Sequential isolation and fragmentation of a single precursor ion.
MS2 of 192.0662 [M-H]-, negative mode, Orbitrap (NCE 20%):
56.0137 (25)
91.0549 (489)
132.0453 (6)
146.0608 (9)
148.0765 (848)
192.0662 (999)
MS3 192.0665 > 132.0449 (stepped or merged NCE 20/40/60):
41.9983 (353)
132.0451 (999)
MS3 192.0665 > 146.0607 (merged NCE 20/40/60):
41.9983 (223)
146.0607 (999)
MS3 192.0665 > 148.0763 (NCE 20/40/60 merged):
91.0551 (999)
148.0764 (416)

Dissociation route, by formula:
C10H10NO3- -(C2H4O2)-> C8H6NO-
C10H10NO3- -(CH2O2)-> C9H8NO-
C10H10NO3- -(CO2)-> C9H10NO-
Question: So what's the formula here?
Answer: C10H11NO3
Question: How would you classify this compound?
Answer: Benzoic acids and derivatives
Question: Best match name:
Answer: 2-Methylhippuric acid
Question: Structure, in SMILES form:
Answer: Cc1ccccc1C(=O)NCC(=O)O
